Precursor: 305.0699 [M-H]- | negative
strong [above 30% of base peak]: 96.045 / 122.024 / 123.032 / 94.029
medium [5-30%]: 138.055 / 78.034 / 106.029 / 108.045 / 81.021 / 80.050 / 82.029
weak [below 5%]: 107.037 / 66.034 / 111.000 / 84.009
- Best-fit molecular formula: C15H15ClN2O3
- Precursor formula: C15H14ClN2O3-
- Assign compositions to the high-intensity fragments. 96.045 C5H6NO-, 94.029 C5H4NO-, 78.034 C5H4N-
- Annotation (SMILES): COc1cn(C)c(C(=O)NCc2ccc(Cl)cc2)cc1=O
- Instrument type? Orbitrap ID-X
- Collision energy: 60% (normalized)
